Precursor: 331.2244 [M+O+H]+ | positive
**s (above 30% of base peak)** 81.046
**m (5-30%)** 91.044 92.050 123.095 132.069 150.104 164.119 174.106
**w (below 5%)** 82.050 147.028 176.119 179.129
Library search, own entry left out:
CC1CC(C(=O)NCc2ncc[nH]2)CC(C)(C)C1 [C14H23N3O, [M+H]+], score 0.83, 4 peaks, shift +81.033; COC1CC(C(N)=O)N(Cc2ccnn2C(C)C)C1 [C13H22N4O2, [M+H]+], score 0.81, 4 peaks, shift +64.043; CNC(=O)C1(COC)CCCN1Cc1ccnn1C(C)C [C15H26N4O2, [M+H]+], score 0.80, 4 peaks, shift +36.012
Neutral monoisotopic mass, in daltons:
314.2219
What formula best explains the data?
C17H26N6
Determine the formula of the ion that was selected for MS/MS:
C17H27N6O+
Major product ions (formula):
164.119 C9H14N3+, 150.104 C8H12N3+, 81.046 C4H5N2+
Write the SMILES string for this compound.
CC(C)n1cncc1CN1CCCC1c1ccc(N(C)C)nn1
MS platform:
Bruker timsTOF Pro 2
CE:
60 eV
CCS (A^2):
176.4
